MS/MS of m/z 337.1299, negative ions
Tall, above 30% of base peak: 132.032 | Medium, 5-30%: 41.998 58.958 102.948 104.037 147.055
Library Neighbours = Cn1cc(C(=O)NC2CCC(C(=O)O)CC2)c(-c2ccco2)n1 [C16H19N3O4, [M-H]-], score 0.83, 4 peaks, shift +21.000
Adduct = [M-H]-
Formula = C18H18N4O3
Groups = amide; methoxy; benzene ring; pyridine; pyrazole
Smiles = COc1ccn2ncc(C(=O)NC(Cc3ccccc3)C(N)=O)c2c1
Instrument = Orbitrap ID-X
Collision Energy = 60% (normalized)
